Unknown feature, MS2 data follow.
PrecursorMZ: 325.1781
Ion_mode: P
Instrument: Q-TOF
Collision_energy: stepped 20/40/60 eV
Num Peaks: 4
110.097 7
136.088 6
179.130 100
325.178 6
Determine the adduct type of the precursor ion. [M+H]+. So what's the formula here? C17H20N6O. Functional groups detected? tertiary amine, benzene ring, piperidine. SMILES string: c1ccccc1-c1noc(CN2CCCC(Cn3cncn3)C2)n1.
